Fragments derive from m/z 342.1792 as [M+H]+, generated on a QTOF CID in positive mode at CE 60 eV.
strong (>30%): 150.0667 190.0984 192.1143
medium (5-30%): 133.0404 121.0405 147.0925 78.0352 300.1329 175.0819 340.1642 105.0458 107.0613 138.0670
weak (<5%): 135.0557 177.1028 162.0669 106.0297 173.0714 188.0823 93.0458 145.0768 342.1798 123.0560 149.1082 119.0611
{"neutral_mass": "341.1715", "fragments": "192.1143 C10H14N3O+; 190.0984 C10H12N3O+; 150.0667 C7H8N3O+", "formula": "C17H22F3N3O", "rdbe": "7", "groups": "amide; aniline nitrogen; pyridine; pyrrolidine; trifluoromethyl", "smiles": "c1cc(N2CCCC2)ncc1C(=O)NC1CCC(C(F)(F)F)CC1"}
